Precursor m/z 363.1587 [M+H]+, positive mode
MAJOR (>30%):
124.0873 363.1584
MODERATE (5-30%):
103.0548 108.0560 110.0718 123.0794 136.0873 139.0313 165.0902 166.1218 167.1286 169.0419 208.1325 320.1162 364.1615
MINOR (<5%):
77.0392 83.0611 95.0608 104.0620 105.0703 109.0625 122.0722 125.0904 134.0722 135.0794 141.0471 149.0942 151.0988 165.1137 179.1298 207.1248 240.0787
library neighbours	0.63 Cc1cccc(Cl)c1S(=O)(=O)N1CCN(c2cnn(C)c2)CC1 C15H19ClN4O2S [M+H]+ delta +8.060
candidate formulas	C18H23ClN4O2 (+1.3 ppm), C14H16F2N10 (-3.7 ppm), C13H29ClFN2O4P (-6.4 ppm), C23H23ClN2 (-9.8 ppm); 87 CHNOPSFCl formulas within 10 ppm
formula	C18H23ClN4O2
fragments	124.0873 C6H10N3+; 123.0794 C8H11O+; 108.0560 C5H6N3+
rdbe	9
name	2-(4-chloro-3,5-dimethylphenoxy)-1-[4-(1-methyl-1H-pyrazol-4-yl)piperazin-1-yl]ethan-1-one
smiles	Cc1cc(OCC(=O)N2CCN(c3cnn(C)c3)CC2)cc(C)c1Cl
instrument	Bruker timsTOF Pro 2
collision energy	stepped 20/40/60 eV
ccs	178.0
